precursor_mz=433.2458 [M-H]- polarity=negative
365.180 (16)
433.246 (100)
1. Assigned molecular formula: C22H34N4O5
2. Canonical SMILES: C1CN(C(=O)c2[nH]c(C)c(C(=O)OC)c2C)CCC1CC(=O)NCCN1CCOCC1
3. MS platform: Orbitrap ID-X
4. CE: NCE 20%
